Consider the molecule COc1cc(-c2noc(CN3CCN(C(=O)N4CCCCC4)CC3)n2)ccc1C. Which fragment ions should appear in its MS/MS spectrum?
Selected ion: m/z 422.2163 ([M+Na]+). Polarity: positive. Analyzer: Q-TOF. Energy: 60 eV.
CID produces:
mz,intensity
232.1485,2
211.1630,5
210.1564,5
155.1186,3
127.0857,2
125.0696,5
112.0757,100
84.0801,2
69.0699,22
